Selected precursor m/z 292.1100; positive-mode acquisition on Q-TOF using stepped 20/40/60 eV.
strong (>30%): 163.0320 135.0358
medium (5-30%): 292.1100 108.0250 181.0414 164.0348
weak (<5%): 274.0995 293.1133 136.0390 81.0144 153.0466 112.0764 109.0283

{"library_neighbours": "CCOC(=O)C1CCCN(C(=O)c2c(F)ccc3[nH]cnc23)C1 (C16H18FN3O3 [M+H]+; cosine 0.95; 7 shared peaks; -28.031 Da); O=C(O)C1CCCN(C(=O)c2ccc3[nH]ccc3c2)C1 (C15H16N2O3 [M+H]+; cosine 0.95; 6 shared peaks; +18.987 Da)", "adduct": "[M+H]+", "formula": "C14H14FN3O3", "fragments": "274.0995 C14H13FN3O2+; 163.0320 C8H4FN2O+; 135.0358 C7H4FN2+", "neutral_losses": "H2O (water) to 274.0995", "smiles": "O=C(O)C1CCCN(C(=O)c2cc(F)cc3[nH]cnc23)C1"}
